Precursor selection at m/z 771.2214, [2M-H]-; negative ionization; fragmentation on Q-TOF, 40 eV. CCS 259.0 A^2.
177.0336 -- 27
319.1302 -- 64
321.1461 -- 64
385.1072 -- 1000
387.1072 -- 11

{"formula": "C16H22N2O7S", "rdbe": "7", "smiles": "COc1ccc(C(CC(=O)O)NC(=O)CN2CCCS2(=O)=O)cc1OC"}
